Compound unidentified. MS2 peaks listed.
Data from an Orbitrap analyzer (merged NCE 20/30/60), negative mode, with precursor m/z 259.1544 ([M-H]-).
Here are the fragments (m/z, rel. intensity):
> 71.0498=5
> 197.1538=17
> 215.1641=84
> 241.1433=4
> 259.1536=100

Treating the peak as [M-H]- leaves a neutral of 259.1544 + 1.0073 = 260.1617 Da.
5 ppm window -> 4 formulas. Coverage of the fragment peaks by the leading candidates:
C7H17FN10 -1.9 ppm, 0%
C14H25FOS +2.5 ppm, 4%
C13H24O5 -2.7 ppm, 100%
C9H20F4N4 -2.8 ppm, 0%
m/z 215.1641: C12H23O3- (C13H24O5); unassigned (C14H25FOS).
Consensus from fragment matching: C13H24O5 (-2.7 ppm error, RDBE 2).
Candidate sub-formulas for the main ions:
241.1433 C13H21O4-, loss of water (H2O)
215.1641 C12H23O3-, loss of carbon dioxide (CO2)
197.1538 C12H21O2-, loss of CH2O3
71.0498 C4H7O-, loss of C9H16O4
Q: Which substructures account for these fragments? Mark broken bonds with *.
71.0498 *CCC(C)O
The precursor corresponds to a C13H24O5 species with structure CC(O)CCCCCCC(CCC(=O)O)C(=O)O.
Which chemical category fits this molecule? Organic acids and derivatives > Hydroxy acids and derivatives > Medium-chain hydroxy acids and derivatives
